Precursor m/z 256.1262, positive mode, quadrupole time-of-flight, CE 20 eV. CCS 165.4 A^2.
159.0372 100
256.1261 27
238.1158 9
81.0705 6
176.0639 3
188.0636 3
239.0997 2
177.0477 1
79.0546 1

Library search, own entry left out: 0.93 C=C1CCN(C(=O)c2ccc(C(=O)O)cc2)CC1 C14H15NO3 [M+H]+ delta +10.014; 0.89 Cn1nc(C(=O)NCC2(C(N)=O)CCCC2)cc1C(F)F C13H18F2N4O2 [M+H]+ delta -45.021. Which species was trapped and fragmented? [M+H-NH3]+. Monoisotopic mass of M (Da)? 272.1449. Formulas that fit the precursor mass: C12H18F2N4O (+2.2 ppm), C12H21FN4S (-6.0 ppm), C7H21FN6O2S (+8.8 ppm); 10 CHNOPSFCl formulas within 10 ppm. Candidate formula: C12H18F2N4O. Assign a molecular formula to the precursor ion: C12H16F2N3O+. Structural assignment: Cn1nc(C(=O)NC(C)(CN)C2CC2)cc1C(F)F. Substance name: N-(1-amino-2-cyclopropylpropan-2-yl)-5-(difluoromethyl)-1-methyl-1H-pyrazole-3-carboxamide.
